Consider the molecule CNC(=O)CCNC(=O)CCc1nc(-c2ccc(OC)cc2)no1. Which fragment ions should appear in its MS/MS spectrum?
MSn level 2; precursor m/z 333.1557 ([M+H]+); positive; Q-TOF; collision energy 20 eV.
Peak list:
mz: 154.051 185.093 86.060 231.077 126.056 302.114 203.081 167.082 333.157
Rel. Int.: 100.0 52.1 21.0 5.6 4.3 4.1 3.1 3.0 2.9
label: - - [C4H8NO+] [C12H11N2O3+] [C6H8NO2+] [C15H16N3O4+] [C11H11N2O2+] - [C16H21N4O4+]
CCS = 181.9
